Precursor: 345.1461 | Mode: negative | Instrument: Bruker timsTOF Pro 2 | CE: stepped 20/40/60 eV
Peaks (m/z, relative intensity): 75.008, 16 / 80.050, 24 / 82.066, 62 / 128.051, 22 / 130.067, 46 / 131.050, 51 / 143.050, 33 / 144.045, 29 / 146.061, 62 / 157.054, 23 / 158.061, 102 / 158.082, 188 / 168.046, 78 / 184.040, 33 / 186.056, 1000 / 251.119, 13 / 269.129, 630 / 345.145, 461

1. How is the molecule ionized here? [M-H]-
2. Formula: C18H22N2O5
3. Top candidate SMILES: COCC1(C(=O)O)CCCN1C(=O)CN1C(=O)CCc2ccccc21
